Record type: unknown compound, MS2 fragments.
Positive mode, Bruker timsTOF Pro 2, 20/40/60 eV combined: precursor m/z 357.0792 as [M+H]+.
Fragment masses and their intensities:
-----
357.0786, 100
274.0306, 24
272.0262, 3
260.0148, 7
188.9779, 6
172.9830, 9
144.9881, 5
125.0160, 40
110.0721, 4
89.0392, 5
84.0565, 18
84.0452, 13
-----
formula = C14H17ClN4O3S
name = 4-(2-chloro-6-methylbenzenesulfonyl)-3-(1-methyl-1H-1,2,4-triazol-5-yl)morpholine
smiles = Cc1cccc(Cl)c1S(=O)(=O)N1CCOCC1c1ncnn1C
